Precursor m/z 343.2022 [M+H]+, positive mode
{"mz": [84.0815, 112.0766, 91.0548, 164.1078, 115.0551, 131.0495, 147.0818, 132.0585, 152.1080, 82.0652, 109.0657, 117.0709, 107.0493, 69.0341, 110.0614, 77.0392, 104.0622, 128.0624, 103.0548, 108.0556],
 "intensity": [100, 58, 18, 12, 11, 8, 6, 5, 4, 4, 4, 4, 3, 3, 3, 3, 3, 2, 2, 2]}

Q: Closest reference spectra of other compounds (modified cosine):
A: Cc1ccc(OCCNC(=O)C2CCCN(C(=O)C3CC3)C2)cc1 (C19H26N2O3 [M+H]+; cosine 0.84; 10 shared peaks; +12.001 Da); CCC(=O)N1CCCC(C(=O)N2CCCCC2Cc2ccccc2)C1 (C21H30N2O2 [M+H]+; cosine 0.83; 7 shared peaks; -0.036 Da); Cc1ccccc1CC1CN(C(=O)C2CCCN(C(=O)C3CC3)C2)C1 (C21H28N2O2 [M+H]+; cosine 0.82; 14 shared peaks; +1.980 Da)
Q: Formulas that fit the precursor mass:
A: C12H28ClFN6O2 (+0.9 ppm), C20H26N2O3 (+1.7 ppm), C20H26F4 (-6.3 ppm), C16H22N8O (+9.5 ppm); 38 CHNOPSFCl formulas within 10 ppm
Q: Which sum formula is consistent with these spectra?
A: C20H26N2O3
Q: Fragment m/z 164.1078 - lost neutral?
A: C10H13NO2
Q: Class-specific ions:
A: 84.0815 = tetrahydropyridinium (piperidine type)
Q: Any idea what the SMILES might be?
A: COc1cccc(C2(NC(=O)C3CCCN(C(=O)C4CC4)C3)CC2)c1
Q: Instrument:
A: Bruker timsTOF Pro 2
Q: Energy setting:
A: 60 eV
Q: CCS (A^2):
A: 180.3
